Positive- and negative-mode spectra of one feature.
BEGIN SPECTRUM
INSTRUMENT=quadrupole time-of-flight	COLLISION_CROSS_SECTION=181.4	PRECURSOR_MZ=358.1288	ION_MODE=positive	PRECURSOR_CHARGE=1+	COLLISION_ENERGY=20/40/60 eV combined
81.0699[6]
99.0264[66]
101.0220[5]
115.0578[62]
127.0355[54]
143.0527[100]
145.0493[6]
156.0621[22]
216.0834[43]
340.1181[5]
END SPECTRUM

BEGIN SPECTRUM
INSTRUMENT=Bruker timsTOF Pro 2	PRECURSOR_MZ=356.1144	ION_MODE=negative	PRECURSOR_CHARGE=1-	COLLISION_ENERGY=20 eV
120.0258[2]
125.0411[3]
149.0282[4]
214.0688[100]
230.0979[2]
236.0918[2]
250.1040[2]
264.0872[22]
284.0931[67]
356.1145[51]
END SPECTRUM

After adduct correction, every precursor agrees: 357.1215 from 358.1288 as [M+H]+, 357.1217 from 356.1144 as [M-H]-.
{"formula": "C17H21F2NO3S", "fragments": "from the [M-H]- precursor, 284.0931 C14H16F2NOS-, 214.0688 C10H10F2NO2-", "smiles": "O=C(O)CCN(Cc1cccc(F)c1F)C(=O)CC1CCSCC1"}
